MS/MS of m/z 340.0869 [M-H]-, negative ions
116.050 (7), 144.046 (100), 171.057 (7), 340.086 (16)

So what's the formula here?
C16H15N5O2S
Double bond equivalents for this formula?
12
Identify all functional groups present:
amide; benzene ring
Please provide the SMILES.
CCCc1nnc(NC(=O)c2nn(-c3ccccc3)ccc2=O)s1
MS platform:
Bruker timsTOF Pro 2
Energy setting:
stepped 20/40/60 eV
CCS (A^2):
192.7
